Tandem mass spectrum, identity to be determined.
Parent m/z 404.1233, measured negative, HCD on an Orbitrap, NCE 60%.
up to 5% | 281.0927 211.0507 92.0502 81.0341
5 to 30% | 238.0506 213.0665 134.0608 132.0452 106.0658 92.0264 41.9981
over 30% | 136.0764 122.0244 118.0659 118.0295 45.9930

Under [M-H]-, neutral M equals 404.1233 + 1.0073 = 405.1306 Da.
5 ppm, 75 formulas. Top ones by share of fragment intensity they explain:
C15H16FN9O4 -0.9 ppm, 100%
C20H18F3N3O3 +1.4 ppm, 100%
C18H15N9O3 +2.0 ppm, 100%
C16H20N7O4P -2.1 ppm, 100%
C22H19N3O5 -4.7 ppm, 100%
Although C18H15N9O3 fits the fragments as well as C22H19N3O5 does, the formula is C22H19N3O5 (-4.7 ppm, RDBE 15).
Peak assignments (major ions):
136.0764 C8H10NO-, loss of C14H8N2O4
122.0244 C6H4NO2-, loss of C16H14N2O3
118.0659 C8H8N-, loss of C14H10N2O5
118.0295 C7H4NO-, loss of C15H14N2O4
45.9930 NO2-, loss of C22H18N2O3
Compound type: Benzene and substituted derivatives / Anilides
What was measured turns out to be c1cc(CCO)ccc1NC(=O)c1ccccc1NC(=O)c1ccc([N+](=O)[O-])cc1, i.e. C22H19N3O5.
